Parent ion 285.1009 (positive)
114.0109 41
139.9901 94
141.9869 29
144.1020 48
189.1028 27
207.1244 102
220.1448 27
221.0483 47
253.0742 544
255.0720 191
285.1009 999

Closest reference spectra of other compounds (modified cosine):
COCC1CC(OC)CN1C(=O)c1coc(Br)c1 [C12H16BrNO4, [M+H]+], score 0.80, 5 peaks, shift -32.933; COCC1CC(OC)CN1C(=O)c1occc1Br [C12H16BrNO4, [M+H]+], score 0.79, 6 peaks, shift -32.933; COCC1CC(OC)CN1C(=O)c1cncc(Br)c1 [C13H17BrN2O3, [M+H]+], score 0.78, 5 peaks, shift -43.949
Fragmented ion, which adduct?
[M+H]+
Molecular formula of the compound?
C13H17ClN2O3
Peak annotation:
253.0742 C12H14ClN2O2+, 221.0483 C11H10ClN2O+, 144.1020 C7H14NO2+, 139.9901 C6H3ClNO+, 114.0109 C5H5ClN+
Neutral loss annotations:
CH4O (methanol) to 253.0742
What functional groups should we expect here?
amide, methoxy, pyridine, pyrrolidine, aryl chloride
Molecular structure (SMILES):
COCC1CC(OC)CN1C(=O)c1ccncc1Cl
Instrument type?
Bruker timsTOF Pro 2
Energy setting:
20 eV
CCS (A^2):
162.5
